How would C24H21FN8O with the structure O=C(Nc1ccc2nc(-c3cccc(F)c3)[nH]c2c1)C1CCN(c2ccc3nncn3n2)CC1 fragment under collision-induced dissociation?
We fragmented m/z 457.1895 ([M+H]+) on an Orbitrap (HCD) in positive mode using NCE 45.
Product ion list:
> 30 %: [148.0617 / 202.1087 / 228.0933 / 230.1038]
5–30 %: [82.0650 / 121.0508 / 174.0776]
≤ 5 %: [212.0932 / 457.1890]
